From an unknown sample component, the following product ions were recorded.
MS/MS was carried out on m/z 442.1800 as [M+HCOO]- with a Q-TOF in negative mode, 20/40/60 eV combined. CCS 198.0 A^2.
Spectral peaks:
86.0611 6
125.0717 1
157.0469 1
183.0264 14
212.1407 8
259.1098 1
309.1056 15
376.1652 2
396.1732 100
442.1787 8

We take [M+HCOO]-, so the intact neutral weighs 442.1800 - 44.9982 = 397.1818 Da.
formula_candidates=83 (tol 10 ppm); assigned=C19H25F2N3O4; error=+1.2 ppm; rdbe=8
Major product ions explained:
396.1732 C19H24F2N3O4-, loss of formic acid from the adduct (CH2O2)
309.1056 C15H15F2N2O3-, loss of C5H11NO3
212.1407 C10H18N3O2-, loss of C10H8F2O4
183.0264 C9H5F2O2-, loss of C11H21N3O4
86.0611 C4H8NO-, loss of C16H18F2N2O5
Fragment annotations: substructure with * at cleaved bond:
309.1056 *C(=O)NC1CCN(C(=O)Cc2ccc(OC(F)F)cc2)CC1
212.1407 *N1CCC(NC(=O)N2CCOCC2)CC1
183.0264 *C(=O)Cc1ccc(OC(F)F)cc1
86.0611 *N1CCOCC1
Output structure O=C(Cc1ccc(OC(F)F)cc1)N1CCC(NC(=O)N2CCOCC2)CC1, formula C19H25F2N3O4.
